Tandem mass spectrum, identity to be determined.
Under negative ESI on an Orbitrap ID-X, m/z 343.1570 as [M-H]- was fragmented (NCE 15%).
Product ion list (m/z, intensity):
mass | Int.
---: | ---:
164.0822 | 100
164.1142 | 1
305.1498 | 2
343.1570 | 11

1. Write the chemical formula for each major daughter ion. 164.0822 C8H10N3O-
2. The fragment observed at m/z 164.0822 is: C8H10N3O-
3. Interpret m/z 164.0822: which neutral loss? C10H10FNO
4. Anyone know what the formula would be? C18H21FN4O2
5. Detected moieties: amide, urea, benzene ring, pyridine, aryl fluoride
6. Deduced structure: Cc1cc(F)ccc1C(C)NC(=O)Nc1ccc(C(=O)N(C)C)cn1
7. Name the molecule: 6-({[(1R)-1-(4-fluoro-2-methylphenyl)ethyl]carbamoyl}amino)-N,N-dimethylpyridine-3-carboxamide
